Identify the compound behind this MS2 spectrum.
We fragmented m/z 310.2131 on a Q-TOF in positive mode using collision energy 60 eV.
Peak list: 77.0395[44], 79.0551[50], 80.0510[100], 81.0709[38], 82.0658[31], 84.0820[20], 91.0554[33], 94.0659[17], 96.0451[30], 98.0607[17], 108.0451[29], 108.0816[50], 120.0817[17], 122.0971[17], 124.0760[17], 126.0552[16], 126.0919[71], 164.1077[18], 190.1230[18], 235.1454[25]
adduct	[M+H]+
formula	C16H27N3O3
smiles	CC1(C)CN(C(=O)C2(C3(O)CNC3)CCC2)CC2(CNC2)O1
name	3-(1-{6,6-dimethyl-5-oxa-2,8-diazaspiro[3.5]nonane-8-carbonyl}cyclobutyl)azetidin-3-ol
